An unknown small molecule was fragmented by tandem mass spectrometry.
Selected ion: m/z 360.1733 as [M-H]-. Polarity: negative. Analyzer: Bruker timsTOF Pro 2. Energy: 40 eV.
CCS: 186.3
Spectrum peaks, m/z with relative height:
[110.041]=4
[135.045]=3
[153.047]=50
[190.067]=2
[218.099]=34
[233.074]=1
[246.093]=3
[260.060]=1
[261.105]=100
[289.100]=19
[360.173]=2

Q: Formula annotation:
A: C19H24FN3O3
Q: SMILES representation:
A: NC(=O)c1cc(NC(=O)C2CCCCC2C(=O)N2CCCC2)ccc1F
